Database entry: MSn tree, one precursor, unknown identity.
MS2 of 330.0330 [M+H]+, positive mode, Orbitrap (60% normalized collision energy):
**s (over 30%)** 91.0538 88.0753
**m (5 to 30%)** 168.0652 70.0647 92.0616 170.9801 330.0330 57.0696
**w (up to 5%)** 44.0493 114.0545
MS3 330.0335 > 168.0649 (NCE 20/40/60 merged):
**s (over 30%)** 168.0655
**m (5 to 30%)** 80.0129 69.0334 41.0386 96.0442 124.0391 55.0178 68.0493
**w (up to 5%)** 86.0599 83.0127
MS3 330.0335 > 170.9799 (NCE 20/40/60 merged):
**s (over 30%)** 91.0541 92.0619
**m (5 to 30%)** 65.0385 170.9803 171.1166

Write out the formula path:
C13H17BrNO4+ -(C5H7BrO)-> C8H10NO3+
C13H17BrNO4+ -(C6H9NO4)-> C7H8Br+
- Predicted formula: C13H16BrNO4
- Predicted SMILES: C1COCCN1C(=O)C1C2CC3C(OC(=O)C31)C2Br
